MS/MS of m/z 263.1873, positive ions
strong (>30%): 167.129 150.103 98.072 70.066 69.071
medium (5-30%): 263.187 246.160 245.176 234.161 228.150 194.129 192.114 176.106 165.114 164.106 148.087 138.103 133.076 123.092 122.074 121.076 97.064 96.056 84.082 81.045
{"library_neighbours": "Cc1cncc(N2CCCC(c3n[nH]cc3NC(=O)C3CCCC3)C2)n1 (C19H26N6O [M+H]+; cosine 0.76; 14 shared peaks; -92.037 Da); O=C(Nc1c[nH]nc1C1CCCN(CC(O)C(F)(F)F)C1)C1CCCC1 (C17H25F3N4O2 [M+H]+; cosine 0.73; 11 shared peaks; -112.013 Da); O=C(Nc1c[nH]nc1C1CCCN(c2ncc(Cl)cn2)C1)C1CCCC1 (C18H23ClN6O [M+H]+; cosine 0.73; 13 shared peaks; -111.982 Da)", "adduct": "[M+H]+", "formula": "C14H22N4O", "rdbe": "6", "groups": "amide, secondary amine, piperidine, pyrazole", "name": "N-[3-(piperidin-3-yl)-1H-pyrazol-4-yl]cyclopentanecarboxamide", "smiles": "O=C(Nc1c[nH]nc1C1CCCNC1)C1CCCC1", "instrument": "Bruker timsTOF Pro 2", "collision_energy": "40 eV", "ccs": "168.3"}
